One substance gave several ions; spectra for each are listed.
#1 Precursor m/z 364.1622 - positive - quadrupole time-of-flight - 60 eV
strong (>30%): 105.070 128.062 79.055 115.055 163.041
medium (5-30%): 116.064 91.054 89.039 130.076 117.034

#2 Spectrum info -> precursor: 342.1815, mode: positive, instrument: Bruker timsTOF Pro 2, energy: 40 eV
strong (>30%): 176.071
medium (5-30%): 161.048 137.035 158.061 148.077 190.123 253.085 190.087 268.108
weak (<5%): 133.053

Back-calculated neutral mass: 341.1730 from 364.1622 as [M+Na]+, 341.1742 from 342.1815 as [M+H]+.
{"formula": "C19H23N3O3", "fragments": "from the [M+H]+ precursor, 190.123 C12H16NO+, 176.071 C10H10NO2+, 158.061 C10H8NO+, 148.077 C9H10NO+, 137.035 C6H5N2O2+", "smiles": "COc1cccc2c1N(C(=O)c1ccc(=O)n(C)n1)C(C)(C)CC2C"}
